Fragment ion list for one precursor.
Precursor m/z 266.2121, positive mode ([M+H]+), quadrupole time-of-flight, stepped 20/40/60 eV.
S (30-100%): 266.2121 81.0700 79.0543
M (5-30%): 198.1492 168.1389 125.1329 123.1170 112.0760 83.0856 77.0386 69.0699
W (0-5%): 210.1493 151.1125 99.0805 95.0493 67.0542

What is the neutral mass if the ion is [M+H]+? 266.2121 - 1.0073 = 265.2048 Da.
With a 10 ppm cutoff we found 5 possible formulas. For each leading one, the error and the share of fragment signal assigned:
C9H27N7S -0.2 ppm, 21%
C16H27NO2 +2.4 ppm, 100%
C11H28ClN5 +5.7 ppm, 1%
C9H24FN7O +8.2 ppm, 21%
Given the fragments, C16H27NO2 is the most plausible formula (+2.4 ppm; RDBE 4).
Product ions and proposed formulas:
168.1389 C10H18NO+, loss of C6H10O
125.1329 C9H17+, loss of C7H11NO2
123.1170 C9H15+, loss of C7H13NO2
112.0760 C6H10NO+, loss of C10H18O
83.0856 C6H11+, loss of C10H17NO2
81.0700 C6H9+, loss of C10H19NO2
79.0543 C6H7+, loss of C10H21NO2
77.0386 C6H5+, loss of C10H23NO2
69.0699 C5H9+, loss of C11H19NO2; prenyl cation
Cleaved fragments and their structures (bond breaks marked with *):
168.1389 *NC(=O)C1C(C=C(C)C)C1(C)C
125.1329 *C1C(C=C(C)C)C1(C)C
123.1170 *C1C(C=C(C)C)C1(C)C
112.0760 *NC1CCC(O)CC1
The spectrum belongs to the C16H27NO2 compound CC(C)=CC1C(C(=O)NC2CCC(O)CC2)C1(C)C.
